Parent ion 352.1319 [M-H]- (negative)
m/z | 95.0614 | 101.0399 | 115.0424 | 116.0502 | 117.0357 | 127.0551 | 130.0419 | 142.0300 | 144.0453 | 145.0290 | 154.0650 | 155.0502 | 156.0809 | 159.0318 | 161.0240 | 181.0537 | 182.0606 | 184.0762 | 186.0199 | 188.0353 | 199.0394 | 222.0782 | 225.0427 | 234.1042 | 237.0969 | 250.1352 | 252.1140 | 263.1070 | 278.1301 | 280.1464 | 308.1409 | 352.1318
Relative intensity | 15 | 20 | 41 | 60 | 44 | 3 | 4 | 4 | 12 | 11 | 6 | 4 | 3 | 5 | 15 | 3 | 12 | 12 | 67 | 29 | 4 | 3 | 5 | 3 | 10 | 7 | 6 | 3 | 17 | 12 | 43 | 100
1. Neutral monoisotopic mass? 353.1376
2. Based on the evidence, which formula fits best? C19H19N3O4
3. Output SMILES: Cc1nn(C)cc1C1OCCC1NC(=O)c1coc(=O)c2ccccc12
4. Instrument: Bruker timsTOF Pro 2
5. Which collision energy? 40 eV
6. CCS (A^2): 188.9
